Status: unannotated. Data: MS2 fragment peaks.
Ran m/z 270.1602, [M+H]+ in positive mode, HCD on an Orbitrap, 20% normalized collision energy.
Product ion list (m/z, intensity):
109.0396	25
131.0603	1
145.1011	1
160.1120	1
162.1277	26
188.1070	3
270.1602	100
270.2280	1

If [M+H]+ is correct, the neutral compound is 270.1602 - 1.0073 = 269.1529 Da.
Searched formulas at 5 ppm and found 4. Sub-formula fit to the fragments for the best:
C16H19N3O +0.4 ppm, 100%
C8H21ClFN7 -0.7 ppm, 50%
C8H23N5O3S +2.8 ppm, 0%
C13H20FN3O2 -3.8 ppm, 93%
Fragments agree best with C16H19N3O, which has 9 rings plus double bonds and a +0.4 ppm error.
Fragment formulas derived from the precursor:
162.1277 C11H16N+, loss of C5H4N2O
109.0396 C5H5N2O+, loss of C11H15N
Fragment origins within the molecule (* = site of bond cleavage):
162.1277 *N1CCC(c2ccccc2)CC1
109.0396 *C(=O)c1cn[nH]c1C
The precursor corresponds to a C16H19N3O species with structure Cc1[nH]ncc1C(=O)N1CCC(c2ccccc2)CC1.
